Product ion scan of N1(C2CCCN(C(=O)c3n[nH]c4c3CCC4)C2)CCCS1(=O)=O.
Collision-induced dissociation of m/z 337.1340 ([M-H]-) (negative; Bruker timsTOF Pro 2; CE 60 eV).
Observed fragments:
above 30% of base peak:
64.970 91.981 120.013
5-30%:
63.962
below 5%:
105.047 107.062
